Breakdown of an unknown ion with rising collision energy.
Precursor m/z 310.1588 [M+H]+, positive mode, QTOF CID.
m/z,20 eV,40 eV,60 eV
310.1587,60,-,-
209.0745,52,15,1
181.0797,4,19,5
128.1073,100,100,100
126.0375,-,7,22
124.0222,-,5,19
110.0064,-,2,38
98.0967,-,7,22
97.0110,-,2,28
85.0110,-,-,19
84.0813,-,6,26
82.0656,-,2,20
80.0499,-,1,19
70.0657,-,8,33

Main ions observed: 209.0745 C10H13N2OS+; 181.0797 C9H13N2S+; 128.1073 C7H14NO+; 126.0375 C6H8NS+; 124.0222 C6H6NS+; 110.0064 C5H4NS+; 98.0967 C6H12N+; 97.0110 C5H5S+. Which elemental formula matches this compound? C15H23N3O2S. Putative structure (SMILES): C(CN1CCOC(C)C1)N1CCN(c2cccs2)C(=O)C1.
